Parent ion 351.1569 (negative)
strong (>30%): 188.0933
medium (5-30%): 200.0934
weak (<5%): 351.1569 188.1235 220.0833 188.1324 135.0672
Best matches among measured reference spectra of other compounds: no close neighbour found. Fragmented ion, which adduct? [M-H]-. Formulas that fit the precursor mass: C16H30FO3PS (+1.3 ppm), C18H20N6O2 (-1.7 ppm), C13H20F4N6O (+2.0 ppm), C15H26F2N2O3S (+2.7 ppm), C18H22F6 (+4.6 ppm); 29 CHNOPSFCl formulas within 5 ppm. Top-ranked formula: C18H20N6O2. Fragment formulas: 200.0934 C10H10N5-; 188.0933 C9H10N5-. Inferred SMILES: CCc1nc(C2CN(C(=O)c3ccc(OC)cc3)Cc3cn[nH]c32)n[nH]1. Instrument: Orbitrap ID-X. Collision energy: NCE 30.
